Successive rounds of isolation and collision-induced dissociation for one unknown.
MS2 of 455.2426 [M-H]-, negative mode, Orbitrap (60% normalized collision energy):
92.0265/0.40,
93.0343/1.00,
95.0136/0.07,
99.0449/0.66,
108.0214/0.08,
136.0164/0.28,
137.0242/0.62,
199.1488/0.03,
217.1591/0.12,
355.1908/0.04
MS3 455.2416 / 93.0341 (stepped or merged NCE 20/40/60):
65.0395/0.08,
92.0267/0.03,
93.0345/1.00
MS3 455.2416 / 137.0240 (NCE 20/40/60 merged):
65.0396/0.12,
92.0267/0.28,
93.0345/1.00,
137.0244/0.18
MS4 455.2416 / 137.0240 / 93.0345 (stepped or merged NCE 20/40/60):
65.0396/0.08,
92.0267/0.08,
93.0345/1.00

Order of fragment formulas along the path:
C27H35O6-, minus C21H30O5 gives C6H5O-
C27H35O6-, minus C20H30O3 gives C7H5O3-, minus CO2 gives C6H5O-
- Provide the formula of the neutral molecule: C27H36O6
- So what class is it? Prenol lipids / Sesquiterpenoids
- Which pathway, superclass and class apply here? Terpenoids; Sesquiterpenoids; Daucane sesquiterpenoids
- Please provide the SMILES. CC=C(C)C(=O)OC1C=C(C)CC(OC(=O)c2ccc(O)cc2)C2C1(C)CCC2(O)C(C)C
